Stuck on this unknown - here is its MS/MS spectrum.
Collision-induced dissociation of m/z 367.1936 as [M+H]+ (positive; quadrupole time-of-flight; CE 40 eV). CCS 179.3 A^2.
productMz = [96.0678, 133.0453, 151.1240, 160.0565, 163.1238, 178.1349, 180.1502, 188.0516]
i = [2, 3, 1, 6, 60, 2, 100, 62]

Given [M+H]+, one obtains M = 367.1936 - 1.0073 = 366.1863 Da.
55 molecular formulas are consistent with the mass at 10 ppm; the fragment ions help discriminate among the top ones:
C18H24F2N4O2 -1.1 ppm, 100%
C21H23FN4O +2.0 ppm, 100%
C13H22N10O3 -3.6 ppm, 100%
C16H26N6O2S +6.9 ppm, 100%
No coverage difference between C21H23FN4O and C13H22N10O3 was observed; formula = C21H23FN4O (+2.0 ppm, RDBE 12).
Reading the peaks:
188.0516 C11H7FNO+, loss of C10H17N3
160.0565 C10H7FN+, loss of C11H17N3O
Substructure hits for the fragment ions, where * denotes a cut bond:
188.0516 *C(=O)c1c[nH]cc1-c1ccc(F)cc1
160.0565 *c1c[nH]cc1-c1ccc(F)cc1
The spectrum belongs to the C21H23FN4O compound Cn1ccnc1CC1CCN(C(=O)c2c[nH]cc2-c2ccc(F)cc2)CC1.
